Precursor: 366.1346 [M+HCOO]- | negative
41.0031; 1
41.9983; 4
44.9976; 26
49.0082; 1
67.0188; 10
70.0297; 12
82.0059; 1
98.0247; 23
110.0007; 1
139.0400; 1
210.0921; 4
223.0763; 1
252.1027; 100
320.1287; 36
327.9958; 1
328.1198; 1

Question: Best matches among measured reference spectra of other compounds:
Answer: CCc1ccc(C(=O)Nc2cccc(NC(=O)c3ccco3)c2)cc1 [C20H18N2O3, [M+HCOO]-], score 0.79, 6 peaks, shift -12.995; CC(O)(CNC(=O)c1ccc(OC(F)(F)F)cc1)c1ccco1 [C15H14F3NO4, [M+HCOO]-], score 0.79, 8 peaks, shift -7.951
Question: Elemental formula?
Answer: C20H19NO3
Question: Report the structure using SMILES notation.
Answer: CC(O)(CNC(=O)c1ccc(-c2ccccc2)cc1)c1ccco1
Question: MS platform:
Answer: Orbitrap ID-X, MSn scans merged into one pseudo-MS2
Question: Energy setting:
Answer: NCE 15/20/40/60 merged
